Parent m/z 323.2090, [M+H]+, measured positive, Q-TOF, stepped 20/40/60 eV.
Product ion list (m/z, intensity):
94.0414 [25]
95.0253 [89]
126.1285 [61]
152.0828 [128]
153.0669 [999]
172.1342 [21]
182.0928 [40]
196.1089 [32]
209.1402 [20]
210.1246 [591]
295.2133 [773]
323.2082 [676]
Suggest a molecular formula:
C16H26N4O3
Identify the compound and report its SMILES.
C1(CC(C)C)C(=O)NCCCN1C(=O)c1ccn(CCOC)n1
